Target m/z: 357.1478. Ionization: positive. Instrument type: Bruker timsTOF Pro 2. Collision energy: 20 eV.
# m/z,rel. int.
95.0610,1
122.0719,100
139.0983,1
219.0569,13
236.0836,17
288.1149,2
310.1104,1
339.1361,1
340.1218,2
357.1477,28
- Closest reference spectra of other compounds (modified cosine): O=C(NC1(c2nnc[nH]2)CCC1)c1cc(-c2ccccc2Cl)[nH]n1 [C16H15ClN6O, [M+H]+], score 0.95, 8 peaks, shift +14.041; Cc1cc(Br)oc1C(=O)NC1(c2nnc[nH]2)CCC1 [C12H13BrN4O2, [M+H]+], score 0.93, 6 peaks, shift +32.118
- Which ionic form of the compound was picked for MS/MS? [M+H]+
- Computed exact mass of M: 356.1397
- Possible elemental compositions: C17H17FN6O2 (+2.3 ppm), C13H22F2N2O7 (+2.9 ppm), C16H21FN2O6 (+6.1 ppm), C19H26ClFOS (+7.9 ppm); 80 CHNOPSFCl formulas within 10 ppm
- Elemental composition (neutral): C17H17FN6O2
- Structure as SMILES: Cc1cc(F)ccc1-n1cc(O)c(C(=O)NC2(c3nnc[nH]3)CCC2)n1
- Compound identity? 1-(4-fluoro-2-methylphenyl)-4-hydroxy-N-[1-(4H-1,2,4-triazol-3-yl)cyclobutyl]-1H-pyrazole-3-carboxamide
